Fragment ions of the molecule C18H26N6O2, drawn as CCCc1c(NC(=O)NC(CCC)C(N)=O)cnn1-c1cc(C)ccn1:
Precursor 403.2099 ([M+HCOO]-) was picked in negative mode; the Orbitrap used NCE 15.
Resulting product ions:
|| Peak m/z || RA || Ion ||
|| 44.9977 || 9 ||  ||
|| 115.0871 || 8 || C5H11N2O- ||
|| 141.0664 || 71 || C6H9N2O2- ||
|| 215.1296 || 3 || C12H15N4- ||
|| 357.2044 || 100 || C18H25N6O2- ||
